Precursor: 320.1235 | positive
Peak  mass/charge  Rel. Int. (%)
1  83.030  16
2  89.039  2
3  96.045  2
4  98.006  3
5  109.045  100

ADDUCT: [M+H]+
CANDIDATE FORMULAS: C16H18FN3OS (+2.4 ppm), C12H18FN3O6 (-5.5 ppm), C12H24ClF2NO2S (-6.9 ppm), C9H15F2N9S (+7.2 ppm), C10H18ClF4N5 (-7.7 ppm); 48 CHNOPSFCl formulas within 10 ppm
FORMULA: C16H18FN3OS
SMILES: O=C(NCc1nccs1)C1CCN(Cc2ccc(F)cc2)C1
NAME: 1-[(4-fluorophenyl)methyl]-N-[(1,3-thiazol-2-yl)methyl]pyrrolidine-3-carboxamide
INSTRUMENT: Bruker timsTOF Pro 2
COLLISION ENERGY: 60 eV
CCS: 178.0
